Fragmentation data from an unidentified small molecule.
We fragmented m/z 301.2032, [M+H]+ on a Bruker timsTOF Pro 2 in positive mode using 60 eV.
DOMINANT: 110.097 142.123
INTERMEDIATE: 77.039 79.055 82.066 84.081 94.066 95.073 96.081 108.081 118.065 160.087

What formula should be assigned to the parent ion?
C17H25N4O+
Identify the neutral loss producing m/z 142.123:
C9H9N3
Predicted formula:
C17H24N4O
Double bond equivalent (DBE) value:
8
Can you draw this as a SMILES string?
COCC1CCCN(Cc2nnc(-c3ccccc3)n2C)C1
